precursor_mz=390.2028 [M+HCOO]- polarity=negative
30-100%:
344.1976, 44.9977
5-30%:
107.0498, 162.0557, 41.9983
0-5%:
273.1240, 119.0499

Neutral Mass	345.2052
Candidate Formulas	C15H31F3NO2P (+0.4 ppm), C9H25F2N9O3 (-0.7 ppm), C17H29F2N3S (-1.2 ppm), C19H27N3O3 (-1.9 ppm), C12H24FN9O2 (+2.6 ppm); 14 CHNOPSFCl formulas within 5 ppm
Formula	C19H27N3O3
Neutral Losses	CH2O2 (formic acid from the adduct) to 344.1976
Smiles	O=C(NCCc1cccc(O)c1)N1CCC(C(=O)N2CCCC2)CC1
Instrument	Orbitrap ID-X, MSn scans merged into one pseudo-MS2
Collision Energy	merged NCE 15/20/40/60
